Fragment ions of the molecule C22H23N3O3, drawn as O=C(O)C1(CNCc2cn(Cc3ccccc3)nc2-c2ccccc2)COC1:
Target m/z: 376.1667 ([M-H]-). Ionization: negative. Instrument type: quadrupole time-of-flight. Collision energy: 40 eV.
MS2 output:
S (above 30% of base peak) at m/z 114.0476 / 130.0665 / 224.0834 / 233.1089.
M (5-30%) at m/z 142.0532 / 156.0695 / 168.0557 / 196.0511 / 197.0592 / 231.0924 / 262.1376 / 288.1145 / 316.1449 / 376.1665.
W (below 5%) at m/z 91.0543 / 142.0669 / 170.0720 / 245.1096.
